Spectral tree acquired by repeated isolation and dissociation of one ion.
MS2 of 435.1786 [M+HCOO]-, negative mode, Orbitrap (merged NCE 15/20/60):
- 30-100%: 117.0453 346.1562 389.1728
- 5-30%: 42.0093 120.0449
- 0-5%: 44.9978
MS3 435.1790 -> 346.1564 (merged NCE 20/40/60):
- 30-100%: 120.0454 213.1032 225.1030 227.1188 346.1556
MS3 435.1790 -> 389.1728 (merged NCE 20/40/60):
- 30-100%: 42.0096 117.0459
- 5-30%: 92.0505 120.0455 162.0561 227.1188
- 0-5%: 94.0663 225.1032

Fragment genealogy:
C22H23N6O4- -(CH2O2)-> C21H21N6O2-
{"formula": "C21H22N6O2", "name": "1-benzoyl-N-[(1-phenyl-1H-1,2,3,4-tetrazol-5-yl)methyl]piperidine-2-carboxamide", "smiles": "O=C(NCc1nnnn1-c1ccccc1)C1CCCCN1C(=O)c1ccccc1"}
